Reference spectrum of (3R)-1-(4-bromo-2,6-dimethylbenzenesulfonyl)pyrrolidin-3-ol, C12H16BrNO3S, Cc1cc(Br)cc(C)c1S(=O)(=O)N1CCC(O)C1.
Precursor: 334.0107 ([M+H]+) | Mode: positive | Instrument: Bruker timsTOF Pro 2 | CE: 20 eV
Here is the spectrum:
334.011/30 [C12H17BrNO3S+] 315.999/16 [C12H15BrNO2S+]
248.939/54 246.946/15
212.982/12 210.986/8
182.981/100 [C8H8Br+] 151.021/3 [C8H7OS+]
104.063/5 [C8H8+] 86.060/9 [C4H8NO+]
70.065/22 [C4H8N+] 68.050/19 [C4H6N+]
CCS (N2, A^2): 160.7
